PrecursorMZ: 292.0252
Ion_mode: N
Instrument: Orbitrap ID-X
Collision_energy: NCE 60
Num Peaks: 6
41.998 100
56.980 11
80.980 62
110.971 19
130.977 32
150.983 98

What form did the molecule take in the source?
[M-H]-
Candidate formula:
C11H10F3NO3S
Proposed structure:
O=C(NCC1(C(=O)O)CC1)c1cscc1C(F)(F)F
